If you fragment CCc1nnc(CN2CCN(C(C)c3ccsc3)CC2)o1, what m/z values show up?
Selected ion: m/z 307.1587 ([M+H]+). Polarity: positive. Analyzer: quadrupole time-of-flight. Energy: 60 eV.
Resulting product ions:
67.054 (142, C5H7+), 70.065 (103, C4H8N+), 77.038 (262), 84.068 (40, C4H8N2+), 85.011 (40, C4H5S+), 99.092 (238, C5H11N2+), 111.026 (999, C6H7S+)
CCS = 169.1
